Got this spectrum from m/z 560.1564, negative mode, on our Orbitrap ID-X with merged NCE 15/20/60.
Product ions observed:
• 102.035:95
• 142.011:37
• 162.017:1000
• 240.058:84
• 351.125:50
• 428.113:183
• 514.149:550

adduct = [M+HCOO]-
formula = C27H25ClF3N3O2
neutral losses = CH2O2 (formic acid from the adduct) to 514.149
class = Phenylpropanoids and polyketides > Stilbenes
smiles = CC(NC(=O)C(C)(C)Oc1ccc(C(F)(F)F)cn1)C(Cc1ccc(Cl)cc1)c1cccc(C#N)c1
